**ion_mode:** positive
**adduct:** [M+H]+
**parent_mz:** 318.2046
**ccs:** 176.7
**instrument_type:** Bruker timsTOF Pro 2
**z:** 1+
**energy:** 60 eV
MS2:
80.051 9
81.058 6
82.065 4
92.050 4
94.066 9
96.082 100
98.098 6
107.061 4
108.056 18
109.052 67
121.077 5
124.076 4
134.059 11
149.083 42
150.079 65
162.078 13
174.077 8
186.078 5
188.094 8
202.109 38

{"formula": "C15H23N7O", "smiles": "Cc1cc(NC2CCN(CC(=O)N(C)C)CC2)n2ncnc2n1", "name": "N,N-dimethyl-2-[4-({5-methyl-[1,2,4]triazolo[1,5-a]pyrimidin-7-yl}amino)piperidin-1-yl]acetamide"}
